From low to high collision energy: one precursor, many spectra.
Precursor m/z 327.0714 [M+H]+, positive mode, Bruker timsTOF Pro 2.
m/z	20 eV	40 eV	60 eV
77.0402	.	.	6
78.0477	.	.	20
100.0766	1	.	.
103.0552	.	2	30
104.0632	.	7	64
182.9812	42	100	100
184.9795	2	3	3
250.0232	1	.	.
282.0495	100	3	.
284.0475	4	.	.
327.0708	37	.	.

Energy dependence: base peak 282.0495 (C13H17BrNO+) at low CE -> 182.9812 (C8H8Br+) at high CE.
Question: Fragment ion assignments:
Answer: 282.0495 C13H17BrNO+; 182.9812 C8H8Br+; 104.0632 C8H8+; 103.0552 C8H7+; 78.0477 C6H6+
Question: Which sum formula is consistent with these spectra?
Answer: C14H19BrN2O2
Question: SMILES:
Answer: COC1CC(C(N)=O)N(Cc2ccc(C)cc2Br)C1
